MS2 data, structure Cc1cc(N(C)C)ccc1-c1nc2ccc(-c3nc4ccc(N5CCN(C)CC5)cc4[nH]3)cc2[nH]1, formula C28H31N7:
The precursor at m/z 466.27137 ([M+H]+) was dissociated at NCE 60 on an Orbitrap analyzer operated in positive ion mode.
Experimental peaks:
**Tall (above 30% of base peak)** 466.27292 [C28H32N7+]	450.24188 [C27H28N7+]	409.21591 [C25H25N6+]	395.19925 [C24H23N6+]
**Medium (5-30%)** 407.20053 [C25H23N6+]	393.18539 [C24H21N6+]	381.18512 [C23H21N6+]	133.07614	131.06050	72.08060 [C4H10N+]	70.06499 [C4H8N+]	58.06505 [C3H8N+]
